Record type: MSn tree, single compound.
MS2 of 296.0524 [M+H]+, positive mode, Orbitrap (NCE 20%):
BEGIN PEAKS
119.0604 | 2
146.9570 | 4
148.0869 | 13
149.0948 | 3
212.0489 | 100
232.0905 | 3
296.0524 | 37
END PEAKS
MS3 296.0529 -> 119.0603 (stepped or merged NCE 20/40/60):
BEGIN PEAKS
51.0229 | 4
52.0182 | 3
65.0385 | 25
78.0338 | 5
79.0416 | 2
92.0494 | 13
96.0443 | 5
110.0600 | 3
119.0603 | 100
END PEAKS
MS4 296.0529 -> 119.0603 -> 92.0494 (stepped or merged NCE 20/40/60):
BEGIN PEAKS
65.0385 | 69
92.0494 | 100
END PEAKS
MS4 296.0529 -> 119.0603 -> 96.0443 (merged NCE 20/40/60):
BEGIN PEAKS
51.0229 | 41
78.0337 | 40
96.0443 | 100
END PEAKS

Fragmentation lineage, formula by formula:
C12H14N3O2S2+ -(C5H7NO2S2)-> C7H7N2+ -(CHN)-> C6H6N+
Candidate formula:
C12H13N3O2S2
Deduced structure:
O=S(=O)(c1cccs1)N1CCC(c2cnccn2)C1
